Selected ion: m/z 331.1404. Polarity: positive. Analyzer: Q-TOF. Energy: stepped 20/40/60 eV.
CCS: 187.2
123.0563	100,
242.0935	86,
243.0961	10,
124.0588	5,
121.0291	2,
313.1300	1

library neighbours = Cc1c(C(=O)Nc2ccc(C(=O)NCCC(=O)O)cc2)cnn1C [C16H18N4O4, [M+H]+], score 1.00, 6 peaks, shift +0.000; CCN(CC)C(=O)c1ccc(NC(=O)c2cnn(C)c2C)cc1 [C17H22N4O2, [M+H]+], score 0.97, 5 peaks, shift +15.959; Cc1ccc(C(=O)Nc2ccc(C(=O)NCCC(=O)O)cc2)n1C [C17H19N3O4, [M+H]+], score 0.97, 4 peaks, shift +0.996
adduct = [M+H]+
formula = C16H18N4O4
fragments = 242.0935 C13H12N3O2+, 123.0563 C6H7N2O+
groups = carboxylic acid, amide, benzene ring, pyrazole
smiles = Cc1nn(C)cc1C(=O)Nc1ccc(C(=O)NCCC(=O)O)cc1
name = 3-{[4-(1,3-dimethyl-1H-pyrazole-4-amido)phenyl]formamido}propanoic acid
